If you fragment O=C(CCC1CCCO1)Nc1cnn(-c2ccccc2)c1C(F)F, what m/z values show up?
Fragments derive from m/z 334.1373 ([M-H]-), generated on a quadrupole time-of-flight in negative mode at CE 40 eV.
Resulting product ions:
big peaks [>30%] | 141.0459 / 223.0746 / 294.1237 / 172.0645 / 239.1198
mid-size peaks [5-30%] | 248.0832 / 183.0567 / 266.1301 / 157.0406 / 197.0587 / 182.0495 / 242.1189 / 264.1125 [C16H14N3O-] / 144.0446 / 119.0253 / 232.0894
